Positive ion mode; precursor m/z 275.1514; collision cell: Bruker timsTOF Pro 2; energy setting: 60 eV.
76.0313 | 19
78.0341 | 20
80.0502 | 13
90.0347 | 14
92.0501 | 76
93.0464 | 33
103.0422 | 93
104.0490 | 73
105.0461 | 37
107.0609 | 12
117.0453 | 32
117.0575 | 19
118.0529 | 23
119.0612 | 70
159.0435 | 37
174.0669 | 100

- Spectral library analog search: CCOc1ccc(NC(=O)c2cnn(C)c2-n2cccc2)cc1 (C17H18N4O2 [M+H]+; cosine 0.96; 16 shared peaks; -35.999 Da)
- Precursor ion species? [M+H]+
- Formulas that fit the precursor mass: C8H20F2N4O4 (-4.2 ppm), C14H18N4O2 (+4.2 ppm), C11H22ClF3N2 (+6.4 ppm), C11H22N4O2S (-8.1 ppm); 15 CHNOPSFCl formulas within 10 ppm
- Composition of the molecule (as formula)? C14H18N4O2
- Structure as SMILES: Cn1ncc(C(=O)NCC2CCOC2)c1-n1cccc1
